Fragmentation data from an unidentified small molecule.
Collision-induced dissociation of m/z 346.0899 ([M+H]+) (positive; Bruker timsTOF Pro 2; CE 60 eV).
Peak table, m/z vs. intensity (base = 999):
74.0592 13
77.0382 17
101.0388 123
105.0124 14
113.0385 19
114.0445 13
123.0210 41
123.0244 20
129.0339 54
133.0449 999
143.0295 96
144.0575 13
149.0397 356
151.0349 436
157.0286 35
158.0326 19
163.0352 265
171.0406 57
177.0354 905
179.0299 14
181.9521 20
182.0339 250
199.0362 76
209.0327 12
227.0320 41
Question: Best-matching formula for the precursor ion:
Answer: C15H15F3NO5+
Question: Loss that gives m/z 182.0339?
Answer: C5H10NO5
Question: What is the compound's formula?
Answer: C15H14F3NO5
Question: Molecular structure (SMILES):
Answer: COC(=O)C(CO)NC(=O)C1=Cc2ccccc2OC1C(F)(F)F
